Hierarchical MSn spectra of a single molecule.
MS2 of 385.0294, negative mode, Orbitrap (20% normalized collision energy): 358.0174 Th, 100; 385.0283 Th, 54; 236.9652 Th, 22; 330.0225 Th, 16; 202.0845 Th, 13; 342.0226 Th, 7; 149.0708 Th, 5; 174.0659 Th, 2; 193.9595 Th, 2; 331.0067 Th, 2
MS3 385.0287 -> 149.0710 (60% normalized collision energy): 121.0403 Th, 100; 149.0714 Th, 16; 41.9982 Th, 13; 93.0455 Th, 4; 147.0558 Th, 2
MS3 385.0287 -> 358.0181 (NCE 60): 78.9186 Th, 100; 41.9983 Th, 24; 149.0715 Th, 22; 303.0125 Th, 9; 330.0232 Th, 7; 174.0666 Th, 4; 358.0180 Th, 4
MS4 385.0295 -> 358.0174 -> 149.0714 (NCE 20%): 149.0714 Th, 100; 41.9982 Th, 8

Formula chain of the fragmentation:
C17H14BrN4O2- -(CHN)-> C16H13BrN3O2-
Q: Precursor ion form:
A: [M-H]-
Q: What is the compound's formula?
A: C17H15BrN4O2
Q: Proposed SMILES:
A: O=C(Cn1c2c(c(=O)n3ncnc13)CCCC2)c1ccc(Br)cc1
Q: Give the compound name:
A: 4-[2-(4-bromophenyl)-2-oxoethyl]-5,6,7,8-tetrahydro[1,2,4]triazolo[5,1-b]quinazolin-9(4H)-one
